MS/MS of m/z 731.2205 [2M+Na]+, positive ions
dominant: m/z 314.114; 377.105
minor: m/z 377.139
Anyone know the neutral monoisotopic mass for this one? 354.1150. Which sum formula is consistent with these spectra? C18H18N4O2S. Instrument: Bruker timsTOF Pro 2. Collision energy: stepped 20/40/60 eV. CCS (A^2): 259.6.
